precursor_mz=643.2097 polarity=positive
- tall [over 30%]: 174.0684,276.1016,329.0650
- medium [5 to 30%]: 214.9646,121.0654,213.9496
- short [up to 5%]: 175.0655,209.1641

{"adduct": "[2M+H]+", "neutral_mass": "321.1001", "formula": "C19H15NO4", "fragments": "276.1016 C18H14NO2+; 175.0655 C10H9NO2+; 121.0654 C8H9O+", "smiles": "O=C(O)C1c2ccccc2CCN1C(=O)c1cc2ccccc2o1", "name": "2-(1-benzofuran-2-carbonyl)-1,2,3,4-tetrahydroisoquinoline-1-carboxylic acid", "instrument": "Bruker timsTOF Pro 2", "collision_energy": "60 eV", "ccs": "238.1"}
